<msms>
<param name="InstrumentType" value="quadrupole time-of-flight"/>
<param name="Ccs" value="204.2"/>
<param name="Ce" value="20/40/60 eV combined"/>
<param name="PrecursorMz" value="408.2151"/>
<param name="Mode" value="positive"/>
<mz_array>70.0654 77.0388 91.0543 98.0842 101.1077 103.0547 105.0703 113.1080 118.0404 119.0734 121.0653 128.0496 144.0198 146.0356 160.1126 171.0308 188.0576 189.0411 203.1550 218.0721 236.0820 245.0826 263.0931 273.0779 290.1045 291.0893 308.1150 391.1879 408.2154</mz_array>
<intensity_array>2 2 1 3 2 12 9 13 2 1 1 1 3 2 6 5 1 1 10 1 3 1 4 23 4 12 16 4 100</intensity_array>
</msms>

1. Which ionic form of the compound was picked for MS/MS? [M+H]+
2. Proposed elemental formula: C21H25N7O2
3. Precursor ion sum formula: C21H26N7O2+
4. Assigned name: N7-[2-(4-methylpiperazin-1-yl)-1-phenylethyl]pyrazolo[1,5-a]pyrimidine-3,7-dicarboxamide
5. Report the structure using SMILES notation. C1CN(C)CCN1CC(NC(=O)c1ccnc2c(C(N)=O)cnn12)c1ccccc1
